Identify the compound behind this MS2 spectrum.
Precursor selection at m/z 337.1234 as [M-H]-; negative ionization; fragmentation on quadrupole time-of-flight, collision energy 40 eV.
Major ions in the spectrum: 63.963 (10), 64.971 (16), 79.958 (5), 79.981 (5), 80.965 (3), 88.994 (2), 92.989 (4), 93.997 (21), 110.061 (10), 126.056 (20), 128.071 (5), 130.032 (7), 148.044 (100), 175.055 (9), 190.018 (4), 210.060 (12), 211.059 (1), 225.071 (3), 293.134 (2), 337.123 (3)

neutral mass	338.1300
precursor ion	C16H21N2O4S-
fragments	148.044 C5H10NO2S-, 126.056 C6H8NO2-, 93.997 CH4NO2S-
formula	C16H22N2O4S
rdbe	7
groups	carboxylic acid, sulfonamide, benzene ring, piperidine
smiles	CC1CN(S(=O)(=O)N2CCC(C(=O)O)CC2)C1c1ccccc1
name	1-[(3-methyl-2-phenylazetidin-1-yl)sulfonyl]piperidine-4-carboxylic acid
